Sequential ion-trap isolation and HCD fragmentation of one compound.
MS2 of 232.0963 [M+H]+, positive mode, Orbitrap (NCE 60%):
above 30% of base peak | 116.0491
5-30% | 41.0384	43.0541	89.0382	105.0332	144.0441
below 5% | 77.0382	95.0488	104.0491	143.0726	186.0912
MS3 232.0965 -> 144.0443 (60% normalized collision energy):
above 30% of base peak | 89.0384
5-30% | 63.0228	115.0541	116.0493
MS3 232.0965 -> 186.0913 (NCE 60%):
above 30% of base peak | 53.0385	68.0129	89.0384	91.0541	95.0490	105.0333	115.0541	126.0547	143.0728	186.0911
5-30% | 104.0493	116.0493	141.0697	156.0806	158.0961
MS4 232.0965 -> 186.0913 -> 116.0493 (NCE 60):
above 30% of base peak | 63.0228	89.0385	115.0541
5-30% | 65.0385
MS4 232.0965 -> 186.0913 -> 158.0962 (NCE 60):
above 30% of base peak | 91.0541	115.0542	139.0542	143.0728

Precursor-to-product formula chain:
C13H14NO3+ -(C4H8O2)-> C9H6NO+
C13H14NO3+ -(CH2O2)-> C12H12NO+ -(C4H6O)-> C8H6N+
C13H14NO3+ -(CH2O2)-> C12H12NO+ -(CO)-> C11H12N+
{"formula": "C13H13NO3", "smiles": "CC(C)c1oc(-c2ccccc2)nc1C(=O)O"}
